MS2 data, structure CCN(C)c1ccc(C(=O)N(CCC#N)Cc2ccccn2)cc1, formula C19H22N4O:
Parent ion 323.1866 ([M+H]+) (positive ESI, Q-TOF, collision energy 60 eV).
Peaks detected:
medium (5 to 30%) at m/z 91.055 [C7H7+] / 104.049 [C7H6N+] / 105.058 [C7H7N+] / 105.072 [C8H9+] / 132.082 [C9H10N+].
strong (over 30%) at m/z 77.039 [C6H5+] / 79.055 [C6H7+] / 106.066 [C7H8N+] / 118.066 [C8H8N+] / 119.073 [C8H9N+] / 134.097 [C9H12N+] / 162.092 [C10H12NO+].
